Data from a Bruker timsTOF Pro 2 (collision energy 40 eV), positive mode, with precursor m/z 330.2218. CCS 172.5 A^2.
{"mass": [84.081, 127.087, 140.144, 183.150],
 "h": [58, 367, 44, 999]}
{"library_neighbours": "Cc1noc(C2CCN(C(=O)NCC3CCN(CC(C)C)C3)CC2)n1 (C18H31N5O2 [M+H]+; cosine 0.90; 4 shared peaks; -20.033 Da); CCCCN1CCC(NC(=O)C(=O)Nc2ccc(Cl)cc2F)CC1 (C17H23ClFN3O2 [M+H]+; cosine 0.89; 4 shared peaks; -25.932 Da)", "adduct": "[M+H]+", "neutral_mass": "329.2137", "formula": "C16H31N3O2S", "precursor_ion": "C16H32N3O2S+", "fragments": "183.150 C10H19N2O+; 140.144 C9H18N+; 127.087 C6H11N2O+; 84.081 C5H10N+", "groups": "tertiary amine, urea, pyrrolidine", "smiles": "C1(CNC(=O)N2CCS(=O)CC(C)C2)CCCN1CC(C)C"}
